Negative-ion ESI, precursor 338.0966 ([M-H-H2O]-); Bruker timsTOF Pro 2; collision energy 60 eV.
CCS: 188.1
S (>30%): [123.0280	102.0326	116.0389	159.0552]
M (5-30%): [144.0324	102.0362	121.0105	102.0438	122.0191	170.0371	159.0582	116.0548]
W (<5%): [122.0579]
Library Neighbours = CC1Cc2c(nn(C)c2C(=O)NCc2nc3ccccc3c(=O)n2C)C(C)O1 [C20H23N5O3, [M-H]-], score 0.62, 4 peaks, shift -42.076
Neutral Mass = 357.1147
Formula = C18H19N3O3S
Smiles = CNC(=O)c1ccccc1NC(=O)CNC(=O)c1cc2c(s1)CCC2
